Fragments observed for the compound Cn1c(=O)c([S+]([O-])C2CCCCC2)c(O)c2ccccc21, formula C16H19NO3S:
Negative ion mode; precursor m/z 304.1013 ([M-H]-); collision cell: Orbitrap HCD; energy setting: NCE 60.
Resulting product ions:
[57.9750 9]
[134.0064 16]
[144.0447 25]
[162.0010 13]
[174.0552 19]
[205.0195 66]
[205.9909 57]
[221.0145 100]
